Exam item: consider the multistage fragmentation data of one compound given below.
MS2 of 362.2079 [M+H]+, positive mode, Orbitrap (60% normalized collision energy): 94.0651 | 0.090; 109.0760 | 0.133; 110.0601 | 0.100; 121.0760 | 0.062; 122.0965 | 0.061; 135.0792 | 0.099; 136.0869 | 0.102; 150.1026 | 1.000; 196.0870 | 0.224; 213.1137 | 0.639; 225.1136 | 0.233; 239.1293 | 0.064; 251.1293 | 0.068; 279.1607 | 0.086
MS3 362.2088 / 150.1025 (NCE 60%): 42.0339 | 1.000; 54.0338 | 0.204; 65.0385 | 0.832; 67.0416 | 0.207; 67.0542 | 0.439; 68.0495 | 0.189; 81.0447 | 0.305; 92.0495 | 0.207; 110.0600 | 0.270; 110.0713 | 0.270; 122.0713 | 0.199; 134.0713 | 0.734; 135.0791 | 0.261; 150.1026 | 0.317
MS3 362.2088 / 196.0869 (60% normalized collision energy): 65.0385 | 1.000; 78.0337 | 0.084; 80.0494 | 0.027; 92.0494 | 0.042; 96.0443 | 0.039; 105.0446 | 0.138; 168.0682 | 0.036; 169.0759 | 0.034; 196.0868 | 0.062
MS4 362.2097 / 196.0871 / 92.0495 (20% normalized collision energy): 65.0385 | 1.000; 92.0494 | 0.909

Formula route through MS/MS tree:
C20H24N7+, minus C12H12N4 gives C8H12N3+
C20H24N7+, minus C8H14N4 gives C12H10N3+
Elemental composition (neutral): C20H23N7. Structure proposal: Cc1nc(C2CCCN(c3nc(-c4cccnc4)nc4c3CCC4)C2)n[nH]1.
